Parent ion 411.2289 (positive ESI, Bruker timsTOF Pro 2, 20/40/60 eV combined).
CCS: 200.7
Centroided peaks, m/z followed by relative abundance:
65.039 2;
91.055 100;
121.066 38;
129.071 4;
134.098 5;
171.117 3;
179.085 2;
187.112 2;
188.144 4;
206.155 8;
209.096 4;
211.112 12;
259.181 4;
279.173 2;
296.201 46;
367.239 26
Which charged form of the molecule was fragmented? [M+H]+. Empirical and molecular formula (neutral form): C24H30N2O4. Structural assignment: COc1ccc(C2CCCCCN2C(=O)C(C)NC(=O)OCc2ccccc2)cc1.
